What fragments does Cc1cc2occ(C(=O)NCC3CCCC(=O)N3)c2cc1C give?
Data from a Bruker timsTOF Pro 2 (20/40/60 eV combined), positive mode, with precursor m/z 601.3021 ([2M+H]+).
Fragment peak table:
112.0759  2% | 173.0604  72% | 283.1446  57% | 301.1552  100%
Collision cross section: 235.9
